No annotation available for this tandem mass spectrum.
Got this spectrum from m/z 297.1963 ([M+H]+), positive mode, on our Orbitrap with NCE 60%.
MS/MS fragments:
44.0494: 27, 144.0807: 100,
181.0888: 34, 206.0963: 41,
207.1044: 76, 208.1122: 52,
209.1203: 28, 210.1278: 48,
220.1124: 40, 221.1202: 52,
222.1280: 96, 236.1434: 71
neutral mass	296.1889
fragments	236.1434 C17H18N+; 222.1280 C16H16N+; 221.1202 C16H15N+; 210.1278 C15H16N+; 208.1122 C15H14N+; 207.1044 C15H13N+; 206.0963 C15H12N+; 144.0807 C10H10N+
formula	C19H24N2O
class	Alkaloids and derivatives > Eburnan-type alkaloids
smiles	CCC12CCCN3CCc4c(n(c5ccccc45)C(O)C1)C32
name	14-Isoeburnamine
main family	Apocynaceae
